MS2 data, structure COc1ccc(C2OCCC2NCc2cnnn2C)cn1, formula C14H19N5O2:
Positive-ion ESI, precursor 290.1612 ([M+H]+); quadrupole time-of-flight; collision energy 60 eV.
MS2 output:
(78.0340,23.4) [C5H4N+]
(84.0557,55.0) [C3H6N3+]
(93.0576,14.3) [C6H7N+]
(94.0656,54.5) [C6H8N+]
(106.0657,10.4) [C7H8N+]
(108.0450,16.2) [C6H6NO+]
(117.0586,14.0) [C8H7N+]
(118.0650,11.5) [C8H8N+]
(122.0609,100.0) [C7H8NO+]
(133.0535,13.3) [C6H5N4+]
(138.0559,25.3) [C7H8NO2+]
(161.0709,18.9) [C9H9N2O+]
